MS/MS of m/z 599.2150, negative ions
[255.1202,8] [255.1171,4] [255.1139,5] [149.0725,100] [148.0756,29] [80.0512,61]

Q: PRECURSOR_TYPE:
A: [2M-H]-
Q: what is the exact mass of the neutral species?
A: 300.1110
Q: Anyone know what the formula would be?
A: C16H16N2O4
Q: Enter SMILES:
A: Cc1c[nH]cc1C(=O)N1CCOc2ccccc2C1C(=O)O
Q: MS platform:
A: Bruker timsTOF Pro 2
Q: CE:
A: 60 eV
Q: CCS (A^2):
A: 232.9
